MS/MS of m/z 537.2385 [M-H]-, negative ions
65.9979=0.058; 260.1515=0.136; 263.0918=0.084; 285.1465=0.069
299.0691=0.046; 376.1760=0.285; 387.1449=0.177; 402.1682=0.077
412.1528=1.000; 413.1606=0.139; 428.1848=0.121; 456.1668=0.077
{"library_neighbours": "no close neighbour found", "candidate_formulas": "C28H35ClN6O3 (-0.3 ppm), C23H46ClF2O5PS (-0.4 ppm), C25H36ClFN6O4 (-2.4 ppm); 190 CHNOPSFCl formulas within 5 ppm", "formula": "C28H35ClN6O3", "smiles": "COc1c(Nc2ncc(Cl)c(NC3C4C=CC(C4)C3C(N)=O)n2)ccc2c1CCC(N1CCOCC1)CC2", "instrument": "Orbitrap ID-X", "collision_energy": "NCE 60%"}
